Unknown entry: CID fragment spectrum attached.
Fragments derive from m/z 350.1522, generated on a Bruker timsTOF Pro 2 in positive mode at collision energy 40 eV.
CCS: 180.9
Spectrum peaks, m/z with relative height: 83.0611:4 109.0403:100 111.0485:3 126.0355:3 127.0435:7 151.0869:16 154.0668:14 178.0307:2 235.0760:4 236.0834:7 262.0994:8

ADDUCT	[M+H]+
NEUTRAL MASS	349.1438
PRECURSOR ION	C17H21FN3O4+
FRAGMENTS	262.0994 C13H13FN3O2+, 236.0834 C11H11FN3O2+, 154.0668 C8H9FNO+, 151.0869 C8H11N2O+, 127.0435 C6H6FNO+
NEUTRAL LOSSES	C4H8O2 (C4H8O2) to 262.0994
FORMULA	C17H20FN3O4
RDBE	9
GROUPS	carboxylic acid; amide; benzene ring; pyrazole; aryl fluoride
SMILES	Cc1nn(C(C)C)cc1C(=O)Nc1ccc(OC(C)C(=O)O)c(F)c1
NAME	2-{2-fluoro-4-[3-methyl-1-(propan-2-yl)-1H-pyrazole-4-amido]phenoxy}propanoic acid
